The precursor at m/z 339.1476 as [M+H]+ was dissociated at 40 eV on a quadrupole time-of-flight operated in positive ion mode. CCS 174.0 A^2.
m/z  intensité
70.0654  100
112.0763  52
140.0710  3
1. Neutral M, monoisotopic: 338.1397
2. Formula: C17H23ClN2O3
3. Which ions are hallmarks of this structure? 70.0654 = pyrrolinium (proline/pyrrolidine immonium)
4. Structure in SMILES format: CCOc1ccc(Cl)cc1CCNC(=O)C1CCCN1C(C)=O
